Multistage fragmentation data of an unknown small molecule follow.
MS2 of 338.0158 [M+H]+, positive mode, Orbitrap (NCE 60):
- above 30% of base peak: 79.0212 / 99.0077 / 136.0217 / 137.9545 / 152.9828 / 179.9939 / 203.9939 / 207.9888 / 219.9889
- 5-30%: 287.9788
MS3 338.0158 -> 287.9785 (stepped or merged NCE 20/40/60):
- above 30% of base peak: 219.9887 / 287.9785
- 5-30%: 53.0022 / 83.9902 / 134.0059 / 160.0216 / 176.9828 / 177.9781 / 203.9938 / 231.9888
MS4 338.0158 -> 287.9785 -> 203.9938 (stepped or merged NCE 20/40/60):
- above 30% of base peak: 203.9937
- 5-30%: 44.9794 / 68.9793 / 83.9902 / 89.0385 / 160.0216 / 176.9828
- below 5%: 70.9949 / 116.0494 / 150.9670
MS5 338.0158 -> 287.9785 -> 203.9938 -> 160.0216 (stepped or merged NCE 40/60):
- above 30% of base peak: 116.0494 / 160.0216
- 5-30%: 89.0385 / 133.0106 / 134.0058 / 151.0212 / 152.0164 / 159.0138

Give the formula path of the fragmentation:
C14H12NO5S2+ -(CH6O2)-> C13H6NO3S2+ -(C3O3)-> C10H6NS2+ -(CS)-> C9H6NS+
Formula: C14H11NO5S2
Class: Bi- and oligothiophenes
Smiles: COC(=O)c1sc(-c2cccs2)cc1NC(=O)C=CC(=O)O
